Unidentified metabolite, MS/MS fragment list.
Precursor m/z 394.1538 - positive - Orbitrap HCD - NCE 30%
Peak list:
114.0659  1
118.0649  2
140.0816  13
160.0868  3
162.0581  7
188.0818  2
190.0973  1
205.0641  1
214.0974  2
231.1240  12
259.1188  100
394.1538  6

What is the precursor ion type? [M+H]+. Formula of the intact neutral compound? C17H23N5O4S. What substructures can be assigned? amide, lactam, sulfone, tertiary amine, benzene ring. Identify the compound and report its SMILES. O=C1C(C)N=C(C(=O)NCCN2CCS(=O)(=O)CC2)NN1c1ccccc1.
